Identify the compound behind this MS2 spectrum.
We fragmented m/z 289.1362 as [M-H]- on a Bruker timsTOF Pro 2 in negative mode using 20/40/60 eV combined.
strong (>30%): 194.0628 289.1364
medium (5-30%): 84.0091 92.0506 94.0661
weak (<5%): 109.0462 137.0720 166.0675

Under [M-H]-, neutral M equals 289.1362 + 1.0073 = 290.1435 Da.
Of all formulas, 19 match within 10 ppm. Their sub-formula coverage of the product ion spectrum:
C9H19FN8S -0.9 ppm, 94%
C16H19FN2O2 +1.4 ppm, 100%
C9H16F2N8O +6.8 ppm, 100%
C11H22N4O3S +7.6 ppm, 98%
C16H19FN2O2 and C9H16F2N8O tie on the fragments. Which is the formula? C16H19FN2O2 (+1.4 ppm, RDBE 8).
Fragment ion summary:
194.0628 C10H9FNO2-, loss of C6H9N
109.0462 C7H6F-, loss of C9H12N2O2
94.0661 C6H8N-, loss of C10H10FNO2
92.0506 C6H6N-, loss of C10H12FNO2
84.0091 C3H2NO2-, loss of C13H16FN
Cleavage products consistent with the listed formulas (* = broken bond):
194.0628 *C(=O)NC(CO)Cc1ccc(F)cc1
109.0462 *Cc1ccc(F)cc1
94.0661 *C1(C#N)CCCC1
92.0506 *C1(C#N)CCCC1
Final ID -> N#CC1(C(=O)NC(CO)Cc2ccc(F)cc2)CCCC1 | C16H19FN2O2
